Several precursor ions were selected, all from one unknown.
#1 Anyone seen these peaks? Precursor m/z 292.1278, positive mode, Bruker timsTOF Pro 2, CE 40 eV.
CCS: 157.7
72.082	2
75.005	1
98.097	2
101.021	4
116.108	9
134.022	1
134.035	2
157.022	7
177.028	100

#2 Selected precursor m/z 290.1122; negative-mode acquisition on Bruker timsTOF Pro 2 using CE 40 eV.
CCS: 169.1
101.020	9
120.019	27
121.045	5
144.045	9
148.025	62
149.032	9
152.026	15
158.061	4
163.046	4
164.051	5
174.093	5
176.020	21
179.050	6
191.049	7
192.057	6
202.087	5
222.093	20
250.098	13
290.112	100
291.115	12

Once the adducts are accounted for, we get 291.1205 from 292.1278 as [M+H]+, 291.1195 from 290.1122 as [M-H]-.
{"formula": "C12H16F3N3O2", "fragments": "from the [M+H]+ precursor, 177.028 C6H4F3N2O+, 116.108 C6H14NO+", "smiles": "Cc1[nH]nc(C(F)(F)F)c1C(=O)N1CCCOC(C)C1"}
